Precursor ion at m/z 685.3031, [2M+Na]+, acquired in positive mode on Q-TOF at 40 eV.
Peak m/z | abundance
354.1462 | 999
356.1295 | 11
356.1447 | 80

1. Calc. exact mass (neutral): 331.1566
2. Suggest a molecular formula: C14H25N3O4S
3. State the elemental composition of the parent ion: C28H50N6NaO8S2+
